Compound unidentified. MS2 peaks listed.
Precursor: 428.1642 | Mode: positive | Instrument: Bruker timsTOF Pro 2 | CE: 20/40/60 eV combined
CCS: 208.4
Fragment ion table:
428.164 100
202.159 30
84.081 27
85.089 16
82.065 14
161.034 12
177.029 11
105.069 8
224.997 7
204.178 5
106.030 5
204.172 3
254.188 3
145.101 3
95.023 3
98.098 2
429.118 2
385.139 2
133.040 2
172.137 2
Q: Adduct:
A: [M+H]+
Q: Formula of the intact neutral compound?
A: C22H25N3O4S
Q: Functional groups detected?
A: sulfonamide, benzene ring, piperidine, pyrimidine
Q: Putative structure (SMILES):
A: Cc1ccc(CCC2CCN(S(=O)(=O)c3ccc4[nH]c(=O)[nH]c(=O)c4c3)CC2)cc1
Q: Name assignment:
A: 6-({4-[2-(4-methylphenyl)ethyl]piperidin-1-yl}sulfonyl)-1,2,3,4-tetrahydroquinazoline-2,4-dione
